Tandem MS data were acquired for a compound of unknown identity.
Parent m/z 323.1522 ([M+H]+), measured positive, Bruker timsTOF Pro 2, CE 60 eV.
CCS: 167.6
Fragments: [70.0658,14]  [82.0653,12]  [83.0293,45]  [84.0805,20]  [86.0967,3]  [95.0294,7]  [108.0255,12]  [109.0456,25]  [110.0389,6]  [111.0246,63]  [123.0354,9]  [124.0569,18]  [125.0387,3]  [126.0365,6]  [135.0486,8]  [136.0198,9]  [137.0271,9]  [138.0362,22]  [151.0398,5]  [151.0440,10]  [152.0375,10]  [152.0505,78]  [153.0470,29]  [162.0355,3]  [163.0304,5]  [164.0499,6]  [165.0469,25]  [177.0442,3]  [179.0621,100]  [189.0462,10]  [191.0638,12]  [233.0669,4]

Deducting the [M+H]+ adduct from the precursor gives 323.1522 - 1.0073 = 322.1449 Da.
My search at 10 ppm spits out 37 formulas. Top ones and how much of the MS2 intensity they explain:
C15H19FN4O3 +2.5 ppm, 98%
C9H20FN8O2P +5.7 ppm, 79%
C20H19FN2O -10.0 ppm, 99%
On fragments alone C15H19FN4O3 and C20H19FN2O are a draw. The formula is C15H19FN4O3 (+2.5 ppm, RDBE 8).
Assign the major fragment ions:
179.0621 C9H8FN2O+, loss of C6H12N2O2
165.0469 C8H6FN2O+, loss of C7H14N2O2
153.0470 C7H6FN2O+, loss of C8H14N2O2
138.0362 C7H5FNO+, loss of C8H15N3O2
109.0456 C7H6F+, loss of C8H14N4O3; fluorobenzyl
All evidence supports C15H19FN4O3 with the connectivity CN(CC(N)=O)CC1CN(c2nc3cc(F)ccc3o2)CCO1.
